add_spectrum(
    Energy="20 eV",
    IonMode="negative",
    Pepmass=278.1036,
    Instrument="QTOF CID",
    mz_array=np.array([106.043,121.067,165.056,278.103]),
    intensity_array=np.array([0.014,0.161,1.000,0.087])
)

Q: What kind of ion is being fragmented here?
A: [M-H]-
Q: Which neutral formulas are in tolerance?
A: C10H13F4N5 (+0.6 ppm), C14H17NO5 (+0.7 ppm), C12H19F2NO2S (+1.5 ppm), C9H17F4NO4 (+5.4 ppm), C18H17NS (+9.7 ppm); 18 CHNOPSFCl formulas within 10 ppm
Q: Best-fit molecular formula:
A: C14H17NO5
Q: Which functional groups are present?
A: carboxylic acid, amide, methoxy, benzene ring, morpholine
Q: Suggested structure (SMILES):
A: COc1ccc(C(=O)N2CCOCC2C(=O)O)c(C)c1
